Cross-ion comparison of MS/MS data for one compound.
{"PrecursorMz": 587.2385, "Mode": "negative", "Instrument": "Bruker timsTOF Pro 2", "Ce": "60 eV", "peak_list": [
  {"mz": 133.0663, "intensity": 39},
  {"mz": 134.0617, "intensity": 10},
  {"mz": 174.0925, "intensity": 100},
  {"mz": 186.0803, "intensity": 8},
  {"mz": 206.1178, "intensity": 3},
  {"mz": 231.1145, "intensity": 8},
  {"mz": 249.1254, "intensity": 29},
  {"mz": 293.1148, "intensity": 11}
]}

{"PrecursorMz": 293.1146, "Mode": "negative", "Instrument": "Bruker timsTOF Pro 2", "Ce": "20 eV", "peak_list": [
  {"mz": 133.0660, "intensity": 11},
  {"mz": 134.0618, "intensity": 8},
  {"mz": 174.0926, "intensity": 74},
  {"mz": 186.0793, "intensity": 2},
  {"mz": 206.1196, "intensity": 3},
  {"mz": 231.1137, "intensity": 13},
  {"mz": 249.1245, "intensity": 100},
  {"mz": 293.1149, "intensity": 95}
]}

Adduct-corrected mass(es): 294.1229 from 587.2385 as [2M-H]-; 294.1219 from 293.1146 as [M-H]-.
Formula	C14H18N2O5
Fragments	from the [M-H]- precursor, 249.1245 C13H17N2O3-; 231.1137 C13H15N2O2-; 174.0926 C11H12NO-; 134.0618 C8H8NO-
Smiles	COCC(C)(NC(=O)c1ccc(C)c(C(=O)O)c1)C(N)=O
Name	5-[(1-carbamoyl-2-methoxy-1-methylethyl)carbamoyl]-2-methylbenzoic acid
